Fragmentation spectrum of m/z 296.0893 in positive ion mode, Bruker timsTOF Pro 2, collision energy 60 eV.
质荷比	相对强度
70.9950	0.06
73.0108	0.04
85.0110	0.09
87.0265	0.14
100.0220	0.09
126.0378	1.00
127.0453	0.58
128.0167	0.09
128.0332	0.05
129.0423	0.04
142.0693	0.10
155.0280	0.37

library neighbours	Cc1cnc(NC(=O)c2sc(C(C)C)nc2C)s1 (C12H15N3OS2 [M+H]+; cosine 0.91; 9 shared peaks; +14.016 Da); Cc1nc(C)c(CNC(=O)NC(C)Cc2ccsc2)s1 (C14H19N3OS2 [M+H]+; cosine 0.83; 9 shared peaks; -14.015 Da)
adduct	[M+H]+
neutral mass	295.0813
formula	C13H17N3OS2
precursor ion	C13H18N3OS2+
fragments	155.0280 C6H7N2OS+, 142.0693 C7H12NS+, 128.0167 C5H6NOS+, 127.0453 C6H9NS+, 126.0378 C6H8NS+, 100.0220 C4H6NS+
smiles	Cc1nc(NC(=O)c2sc(C(C)C)nc2C)sc1C
